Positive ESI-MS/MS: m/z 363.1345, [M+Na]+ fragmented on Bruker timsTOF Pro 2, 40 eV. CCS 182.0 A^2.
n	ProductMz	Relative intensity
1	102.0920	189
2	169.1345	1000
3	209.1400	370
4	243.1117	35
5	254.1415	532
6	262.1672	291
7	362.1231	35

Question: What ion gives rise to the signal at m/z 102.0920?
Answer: C5H12NO+
Question: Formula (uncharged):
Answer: C16H24N2O4S
Question: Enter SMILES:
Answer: C(CCC(=O)N1CCN(C)CC1)Oc1ccc(S(C)(=O)=O)cc1
